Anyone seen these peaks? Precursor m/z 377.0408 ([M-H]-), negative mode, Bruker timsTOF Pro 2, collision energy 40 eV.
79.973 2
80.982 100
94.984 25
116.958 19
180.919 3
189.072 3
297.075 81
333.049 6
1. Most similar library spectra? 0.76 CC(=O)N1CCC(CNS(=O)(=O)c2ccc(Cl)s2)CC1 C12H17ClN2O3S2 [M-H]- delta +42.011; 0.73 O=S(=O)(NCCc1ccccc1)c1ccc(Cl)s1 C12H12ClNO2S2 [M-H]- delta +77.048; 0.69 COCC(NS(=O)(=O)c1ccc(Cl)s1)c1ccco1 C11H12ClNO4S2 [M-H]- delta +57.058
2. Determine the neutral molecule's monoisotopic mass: 378.0475
3. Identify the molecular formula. C14H19ClN2O4S2
4. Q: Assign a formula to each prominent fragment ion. 333.049 C13H18ClN2O2S2-; 297.075 C13H17N2O2S2-; 116.958 C4H2ClS-; 80.982 C4HS-
5. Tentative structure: O=C(O)C(C1CC1)N1CCCN(S(=O)(=O)c2ccc(Cl)s2)CC1
